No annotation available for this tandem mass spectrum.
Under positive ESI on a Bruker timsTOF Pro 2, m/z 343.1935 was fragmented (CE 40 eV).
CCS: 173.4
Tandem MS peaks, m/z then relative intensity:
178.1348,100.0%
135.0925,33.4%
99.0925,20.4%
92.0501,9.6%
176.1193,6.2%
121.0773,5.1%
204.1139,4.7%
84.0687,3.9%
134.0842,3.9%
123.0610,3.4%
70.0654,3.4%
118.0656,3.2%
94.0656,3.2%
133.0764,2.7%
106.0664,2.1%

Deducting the [M+H]+ adduct from the precursor gives 343.1935 - 1.0073 = 342.1862 Da.
formula_candidates=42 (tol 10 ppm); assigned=C19H23FN4O; error=+1.9 ppm; rdbe=10
Interpreting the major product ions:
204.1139 C11H14N3O+, loss of C8H10FN
134.0842 C8H10N2+, loss of C11H14FN2O
123.0610 C8H8F+, loss of C11H16N4O
118.0656 C8H8N+, loss of C11H16FN3O
99.0925 C5H11N2+, loss of C14H13FN2O
94.0656 C6H8N+, loss of C13H16FN3O
84.0687 C4H8N2+, loss of C15H16FN2O
70.0654 C4H8N+, loss of C15H16FN3O
Here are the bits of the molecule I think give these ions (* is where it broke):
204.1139 *C(=O)N1CCN(Cc2ccccn2)CC1
123.0610 *CCc1ccccc1F
118.0656 *NCCc1ccccc1*
99.0925 *CN1CCN(*)CC1
Best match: O=C(NCCc1ccccc1F)N1CCN(Cc2ccccn2)CC1 [C19H23FN4O]
